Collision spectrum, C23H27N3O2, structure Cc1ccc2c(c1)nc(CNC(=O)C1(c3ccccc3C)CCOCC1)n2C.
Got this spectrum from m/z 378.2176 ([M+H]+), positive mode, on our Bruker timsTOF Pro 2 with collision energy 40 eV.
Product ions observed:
159.0920: 999 "C10H11N2+" | 131.0859: 476 "C10H11+" | 105.0704: 361 "C8H9+" | 145.1016: 323 "C11H13+" | 157.1016: 294 "C12H13+" | 119.0859: 268 "C9H11+" | 117.0699: 221 "C9H9+" | 175.1123: 164 "C12H15O+" | 142.0780: 109 "C11H10+" | 176.1182: 83 "C10H14N3+" | 83.0497: 69 "C5H7O+" | 378.2175: 66 "C23H28N3O2+" | 129.0703: 50 "C10H9+" | 91.0549: 42 "C7H7+" | 115.0545: 22 "C9H7+"
